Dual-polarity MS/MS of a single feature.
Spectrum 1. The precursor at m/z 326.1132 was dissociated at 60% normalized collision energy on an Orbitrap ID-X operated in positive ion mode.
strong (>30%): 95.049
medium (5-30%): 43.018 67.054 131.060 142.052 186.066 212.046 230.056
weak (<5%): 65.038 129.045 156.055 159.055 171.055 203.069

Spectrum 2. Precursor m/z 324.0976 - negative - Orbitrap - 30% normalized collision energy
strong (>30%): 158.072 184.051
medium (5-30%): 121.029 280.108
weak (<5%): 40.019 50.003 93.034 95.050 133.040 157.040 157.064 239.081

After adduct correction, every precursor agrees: 325.1059 from 326.1132 as [M+H]+; 325.1049 from 324.0976 as [M-H]-.
FORMULA: C17H15N3O4
FRAGMENTS: from the [M+H]+ precursor, 230.056 C11H8N3O3+, 142.052 C9H6N2+, 95.049 C6H7O+, 67.054 C5H7+, 43.018 C2H3O+
SMILES: Cc1ccc(CC(=O)Nc2cccc(-n3ccc(C(=O)O)n3)c2)o1
